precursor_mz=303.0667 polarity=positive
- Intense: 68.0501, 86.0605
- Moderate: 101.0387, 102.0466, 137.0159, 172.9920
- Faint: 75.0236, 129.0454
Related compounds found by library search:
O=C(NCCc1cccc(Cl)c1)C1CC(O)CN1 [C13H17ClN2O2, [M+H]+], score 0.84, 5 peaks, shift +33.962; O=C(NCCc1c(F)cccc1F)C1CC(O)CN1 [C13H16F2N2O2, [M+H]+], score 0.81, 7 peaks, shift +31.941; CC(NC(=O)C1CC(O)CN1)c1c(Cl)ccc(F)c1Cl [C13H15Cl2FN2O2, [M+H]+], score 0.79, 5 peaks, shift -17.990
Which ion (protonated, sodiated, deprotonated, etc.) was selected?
[M+H]+
What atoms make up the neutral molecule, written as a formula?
C13H16Cl2N2O2
Resolved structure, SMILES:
O=C(NCCc1cccc(Cl)c1Cl)C1CC(O)CN1
Instrument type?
Bruker timsTOF Pro 2
CE:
60 eV
CCS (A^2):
163.2
